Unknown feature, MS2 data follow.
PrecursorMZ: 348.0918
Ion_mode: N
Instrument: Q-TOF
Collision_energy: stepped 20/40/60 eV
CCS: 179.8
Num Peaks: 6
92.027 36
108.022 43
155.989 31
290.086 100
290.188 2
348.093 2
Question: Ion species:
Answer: [M-H]-
Question: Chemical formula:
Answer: C17H19NO5S
Question: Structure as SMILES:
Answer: Cc1cc(C)cc(N(C)S(=O)(=O)c2ccc(OCC(=O)O)cc2)c1
